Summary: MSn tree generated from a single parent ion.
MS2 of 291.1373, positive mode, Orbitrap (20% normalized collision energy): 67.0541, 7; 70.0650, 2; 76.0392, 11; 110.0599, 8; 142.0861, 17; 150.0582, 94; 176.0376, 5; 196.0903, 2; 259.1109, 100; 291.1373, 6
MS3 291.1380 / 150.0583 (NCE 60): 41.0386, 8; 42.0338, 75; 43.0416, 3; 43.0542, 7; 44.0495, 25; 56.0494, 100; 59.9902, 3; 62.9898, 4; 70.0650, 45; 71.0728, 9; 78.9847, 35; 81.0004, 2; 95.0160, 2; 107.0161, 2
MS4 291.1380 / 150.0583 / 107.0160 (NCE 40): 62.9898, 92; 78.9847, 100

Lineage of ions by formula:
C12H23N2O4S+, minus C7H11NO2 gives C5H12NO2S+, minus C2H5N gives C3H7O2S+
1. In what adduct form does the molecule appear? [M+H]+
2. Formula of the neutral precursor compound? C12H22N2O4S
3. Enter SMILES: O=S1(=O)CCN(C(=O)NCC2(OC)CCC2)C(C)C1
